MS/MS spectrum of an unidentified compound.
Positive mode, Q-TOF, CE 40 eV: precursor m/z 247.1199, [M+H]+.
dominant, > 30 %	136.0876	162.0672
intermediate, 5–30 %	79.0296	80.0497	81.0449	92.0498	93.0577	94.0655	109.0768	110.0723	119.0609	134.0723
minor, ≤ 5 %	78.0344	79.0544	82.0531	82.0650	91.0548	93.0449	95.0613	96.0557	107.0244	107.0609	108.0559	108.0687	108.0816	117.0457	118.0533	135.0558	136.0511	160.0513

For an [M+H]+ ion, the uncharged species has mass 247.1199 - 1.0073 = 246.1126 Da.
10 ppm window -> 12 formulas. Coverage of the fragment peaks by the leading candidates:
C9H15FN4O3 -0.8 ppm, 70%
C12H14N4O2 +3.9 ppm, 100%
C7H15ClN8 +7.3 ppm, 86%
C9H18N4O2S -9.8 ppm, 70%
The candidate C12H14N4O2 wins on explained fragment intensity; error +3.9 ppm, RDBE 8.
Given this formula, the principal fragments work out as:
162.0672 C8H8N3O+, loss of C4H7NO
136.0876 C7H10N3+, loss of C5H5NO2
119.0609 C7H7N2+, loss of C5H8N2O2
80.0497 C5H6N+, loss of C7H9N3O2
79.0296 C4H3N2+, loss of C8H12N2O2
Possible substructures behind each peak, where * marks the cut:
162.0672 *C(=O)Nc1ccc(C2CC2)nn1
136.0876 *Nc1ccc(C2CC2)nn1
119.0609 *c1ccc(C2CC2)nn1
79.0296 *c1ccc(*)nn1
With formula C12H14N4O2, the structure that explains the spectrum is O=C(NCC#CCO)Nc1ccc(C2CC2)nn1.
Remember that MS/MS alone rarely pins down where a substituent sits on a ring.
